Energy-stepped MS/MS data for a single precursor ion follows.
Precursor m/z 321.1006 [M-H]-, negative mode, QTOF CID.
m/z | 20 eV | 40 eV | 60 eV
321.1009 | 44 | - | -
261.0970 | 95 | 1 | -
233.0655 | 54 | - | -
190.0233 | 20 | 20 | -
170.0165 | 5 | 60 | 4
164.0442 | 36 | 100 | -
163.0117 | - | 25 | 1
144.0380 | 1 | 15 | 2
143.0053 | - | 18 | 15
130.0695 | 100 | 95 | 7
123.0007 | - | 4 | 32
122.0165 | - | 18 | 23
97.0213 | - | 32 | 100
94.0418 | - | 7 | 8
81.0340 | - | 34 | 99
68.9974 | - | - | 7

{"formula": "C12H17F3N4OS", "smiles": "CC1(C)CN(C(=O)Nc2cnn(CC(F)(F)F)c2)CCS1"}
